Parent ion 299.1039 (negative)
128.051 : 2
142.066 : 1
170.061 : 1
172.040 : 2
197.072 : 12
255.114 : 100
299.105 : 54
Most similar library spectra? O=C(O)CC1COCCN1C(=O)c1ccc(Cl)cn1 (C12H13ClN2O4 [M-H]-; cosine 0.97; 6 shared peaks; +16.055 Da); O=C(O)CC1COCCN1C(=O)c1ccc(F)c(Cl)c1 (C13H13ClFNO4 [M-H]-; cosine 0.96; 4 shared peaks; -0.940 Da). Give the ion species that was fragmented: [M-H-H2O]-. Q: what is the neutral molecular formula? C16H18N2O5. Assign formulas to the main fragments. 255.114 C15H15N2O2-; 197.072 C12H9N2O-. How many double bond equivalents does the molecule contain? 9. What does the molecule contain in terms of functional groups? carboxylic acid; amide; benzene ring; morpholine. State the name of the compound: 4-[(2S)-1-acetyl-2,3-dihydro-1H-indole-2-carbonyl]morpholine-2-carboxylic acid. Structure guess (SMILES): CC(=O)N1c2ccccc2CC1C(=O)N1CCOC(C(=O)O)C1. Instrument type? Bruker timsTOF Pro 2. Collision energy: 20 eV. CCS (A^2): 170.3.
